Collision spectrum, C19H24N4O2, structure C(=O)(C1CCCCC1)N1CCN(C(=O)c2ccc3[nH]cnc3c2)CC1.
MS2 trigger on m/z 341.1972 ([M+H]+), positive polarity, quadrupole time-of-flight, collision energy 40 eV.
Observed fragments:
- dominant (30-100%): 145.040
- intermediate (5-30%): 83.086 117.045 231.124
CCS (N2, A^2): 192.5
